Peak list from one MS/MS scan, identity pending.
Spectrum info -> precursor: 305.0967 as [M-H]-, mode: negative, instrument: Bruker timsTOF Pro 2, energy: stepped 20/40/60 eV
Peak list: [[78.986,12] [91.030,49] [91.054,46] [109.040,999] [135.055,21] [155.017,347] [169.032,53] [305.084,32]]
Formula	C15H18N2O3S
Smiles	Cc1ccc(S(=O)(=O)CC(C)NC(=O)c2ccc[nH]2)cc1
